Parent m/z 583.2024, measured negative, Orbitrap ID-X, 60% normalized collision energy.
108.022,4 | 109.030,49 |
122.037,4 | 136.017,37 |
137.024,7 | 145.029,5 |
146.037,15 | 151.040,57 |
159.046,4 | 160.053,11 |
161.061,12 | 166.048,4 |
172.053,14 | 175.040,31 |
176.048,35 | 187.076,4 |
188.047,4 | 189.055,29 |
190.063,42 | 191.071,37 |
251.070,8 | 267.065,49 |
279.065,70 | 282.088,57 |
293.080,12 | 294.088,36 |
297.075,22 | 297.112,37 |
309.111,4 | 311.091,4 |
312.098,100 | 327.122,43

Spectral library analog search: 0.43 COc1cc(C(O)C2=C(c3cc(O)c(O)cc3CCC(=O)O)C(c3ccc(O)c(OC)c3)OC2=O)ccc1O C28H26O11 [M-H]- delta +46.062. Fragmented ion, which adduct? [M+HCOO]-. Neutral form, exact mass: 538.2050. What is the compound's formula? C26H34O12. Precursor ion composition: C27H35O14-. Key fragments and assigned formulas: 312.098 C18H16O5-, 282.088 C17H14O4-, 151.040 C8H7O3-. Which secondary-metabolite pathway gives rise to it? Shikimates and Phenylpropanoids > Lignans > Furanoid lignans. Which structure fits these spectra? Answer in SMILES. COc1cc(C(O)C2COC(c3ccc(OC4OC(CO)C(O)C(O)C4O)c(OC)c3)C2CO)ccc1O. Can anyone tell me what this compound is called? challenge-125. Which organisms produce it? Saussurea laniceps.
